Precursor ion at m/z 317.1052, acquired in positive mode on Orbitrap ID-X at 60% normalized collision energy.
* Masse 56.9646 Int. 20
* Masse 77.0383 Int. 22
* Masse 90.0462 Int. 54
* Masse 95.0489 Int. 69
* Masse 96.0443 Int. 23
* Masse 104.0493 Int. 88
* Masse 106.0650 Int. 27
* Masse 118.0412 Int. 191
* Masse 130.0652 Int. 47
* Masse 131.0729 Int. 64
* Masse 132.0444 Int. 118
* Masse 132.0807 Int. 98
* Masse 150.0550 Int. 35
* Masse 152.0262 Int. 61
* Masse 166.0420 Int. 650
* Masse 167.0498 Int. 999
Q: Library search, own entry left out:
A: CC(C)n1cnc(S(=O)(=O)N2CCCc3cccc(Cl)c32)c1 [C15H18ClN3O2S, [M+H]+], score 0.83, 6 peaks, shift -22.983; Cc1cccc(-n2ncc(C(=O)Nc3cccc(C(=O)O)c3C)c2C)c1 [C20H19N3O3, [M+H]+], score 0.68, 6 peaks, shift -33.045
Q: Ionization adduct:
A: [M+H]+
Q: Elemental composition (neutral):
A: C17H17ClN2O2
Q: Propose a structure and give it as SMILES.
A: c1(CN2CCCc3cc(Cl)ccc32)ccc(C(=O)NO)cc1
